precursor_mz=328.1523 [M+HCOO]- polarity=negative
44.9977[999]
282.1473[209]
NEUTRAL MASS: 283.1545
CANDIDATE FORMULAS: C14H17N7 (-1.6 ppm), C16H20F3N (-2.4 ppm), C11H26NO5P (-2.7 ppm); 9 CHNOPSFCl formulas within 5 ppm
FORMULA: C14H17N7
PRECURSOR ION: C15H18N7O2-
FRAGMENTS: 282.1473 C14H16N7-
SMILES: CCn1nnc(C)c1CNc1cnn(-c2ccccc2)n1
INSTRUMENT: Orbitrap ID-X
COLLISION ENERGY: 15% (normalized)
